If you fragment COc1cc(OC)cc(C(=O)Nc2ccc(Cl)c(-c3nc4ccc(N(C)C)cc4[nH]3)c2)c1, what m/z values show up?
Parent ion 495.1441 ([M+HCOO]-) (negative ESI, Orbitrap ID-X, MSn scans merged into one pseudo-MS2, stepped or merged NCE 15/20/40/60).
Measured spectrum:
449.137:100 311.069:18 433.106:11 108.021:10 296.046:5 122.037:5 295.038:5 123.045:5 434.114:4 95.014:3 275.093:2
